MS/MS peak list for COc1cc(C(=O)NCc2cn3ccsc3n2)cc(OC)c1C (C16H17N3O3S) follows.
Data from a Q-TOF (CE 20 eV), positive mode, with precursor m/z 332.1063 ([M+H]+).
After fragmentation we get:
above 30% of base peak	137.0175 [C6H5N2S+]; 179.0711 [C10H11O3+]; 315.0805 [C16H15N2O3S+]; 332.1063 [C16H18N3O3S+]
